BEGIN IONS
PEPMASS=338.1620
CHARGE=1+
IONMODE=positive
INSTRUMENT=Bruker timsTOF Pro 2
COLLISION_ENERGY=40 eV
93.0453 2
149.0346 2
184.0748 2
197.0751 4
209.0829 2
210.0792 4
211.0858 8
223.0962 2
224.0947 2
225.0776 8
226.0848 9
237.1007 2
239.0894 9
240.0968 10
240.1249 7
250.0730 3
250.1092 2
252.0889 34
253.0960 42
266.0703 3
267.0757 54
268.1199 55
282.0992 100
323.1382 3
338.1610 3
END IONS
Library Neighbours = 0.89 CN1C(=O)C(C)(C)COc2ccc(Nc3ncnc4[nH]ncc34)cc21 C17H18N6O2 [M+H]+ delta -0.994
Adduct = [M+H]+
Formula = C18H19N5O2
Precursor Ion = C18H20N5O2+
Fragments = 282.0992 C14H12N5O2+; 268.1199 C14H14N5O+; 267.0757 C13H9N5O2+; 252.0889 C13H10N5O+; 225.0776 C12H9N4O+
Smiles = CN1C(=O)C(C)(C)COc2ccc(Nc3ncnc4[nH]ccc34)cc21
